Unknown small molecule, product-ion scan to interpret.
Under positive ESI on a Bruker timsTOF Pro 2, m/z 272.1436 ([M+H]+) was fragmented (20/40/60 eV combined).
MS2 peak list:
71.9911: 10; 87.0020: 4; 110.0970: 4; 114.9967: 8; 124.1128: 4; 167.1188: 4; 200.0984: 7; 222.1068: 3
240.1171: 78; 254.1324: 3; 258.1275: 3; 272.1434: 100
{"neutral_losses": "CH4O (methanol) to 240.1171", "formula": "C12H21N3O2S", "smiles": "COCc1nsc(N2CCC(O)CC(C)(C)C2)n1", "name": "1-[3-(methoxymethyl)-1,2,4-thiadiazol-5-yl]-6,6-dimethylazepan-4-ol"}
